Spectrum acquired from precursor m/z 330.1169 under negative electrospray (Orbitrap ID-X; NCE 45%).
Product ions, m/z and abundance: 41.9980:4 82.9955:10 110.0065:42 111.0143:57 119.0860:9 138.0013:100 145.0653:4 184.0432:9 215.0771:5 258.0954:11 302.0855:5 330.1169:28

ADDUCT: [M-H]-
NEUTRAL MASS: 331.1242
FRAGMENTS: 258.0954 C15H16NOS-, 138.0013 C6H4NOS-, 119.0860 C9H11-, 111.0143 C5H5NS-, 110.0065 C5H4NS-
DIAGNOSTIC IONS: 41.9980 = cyanate
FORMULA: C18H21NO3S
RDBE: 9
SMILES: c1(CC(=O)Nc2cc(C)c(C(=O)OCC)s2)ccc(C)c(C)c1
